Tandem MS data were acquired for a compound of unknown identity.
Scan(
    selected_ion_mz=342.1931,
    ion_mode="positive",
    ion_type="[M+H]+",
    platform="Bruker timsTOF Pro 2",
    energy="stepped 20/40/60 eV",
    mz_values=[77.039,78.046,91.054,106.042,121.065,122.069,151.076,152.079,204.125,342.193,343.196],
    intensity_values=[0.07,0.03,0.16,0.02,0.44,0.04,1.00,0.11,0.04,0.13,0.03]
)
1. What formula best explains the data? C18H23N5O2
2. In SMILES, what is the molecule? COc1cc(OC)ccc1CN(CC)c1nc(C)nc2c1cnn2C
